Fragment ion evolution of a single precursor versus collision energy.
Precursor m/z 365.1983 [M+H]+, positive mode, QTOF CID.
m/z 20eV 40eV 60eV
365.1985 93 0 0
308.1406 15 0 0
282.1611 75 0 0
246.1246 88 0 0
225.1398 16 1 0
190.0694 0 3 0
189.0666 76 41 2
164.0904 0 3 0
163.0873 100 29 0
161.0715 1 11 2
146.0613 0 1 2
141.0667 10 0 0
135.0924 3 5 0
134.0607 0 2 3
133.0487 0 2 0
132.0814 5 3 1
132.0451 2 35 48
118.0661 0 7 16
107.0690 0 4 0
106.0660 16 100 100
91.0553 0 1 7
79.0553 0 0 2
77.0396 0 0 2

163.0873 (C9H11N2O+) rules the low-energy spectrum, and 106.0660 (C7H8N+) rules the high-energy one.
- Formula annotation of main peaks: 308.1406 C18H18N3O2+, 282.1611 C17H20N3O+, 246.1246 C13H16N3O2+, 225.1398 C15H17N2+, 189.0666 C10H9N2O2+, 163.0873 C9H11N2O+, 161.0715 C9H9N2O+, 132.0451 C8H6NO+
- Give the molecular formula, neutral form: C21H24N4O2
- Best-matching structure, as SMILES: O=C(CNC(=O)NC1CC1)Nc1ccccc1CN1CCc2ccccc21
